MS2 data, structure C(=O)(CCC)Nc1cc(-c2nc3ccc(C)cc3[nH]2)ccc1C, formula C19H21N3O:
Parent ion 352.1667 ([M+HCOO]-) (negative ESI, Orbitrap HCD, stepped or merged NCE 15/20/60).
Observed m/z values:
• (209.1075, 3%) = C14H13N2-
• (221.0949, 8%)
• (236.1184, 60%) = C15H14N3-
• (306.1609, 100%) = C19H20N3O-
